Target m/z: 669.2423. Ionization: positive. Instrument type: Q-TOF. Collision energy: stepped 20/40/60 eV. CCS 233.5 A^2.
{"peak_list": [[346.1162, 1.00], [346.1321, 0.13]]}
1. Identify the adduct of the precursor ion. [2M+Na]+
2. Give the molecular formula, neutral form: C18H17N3O3
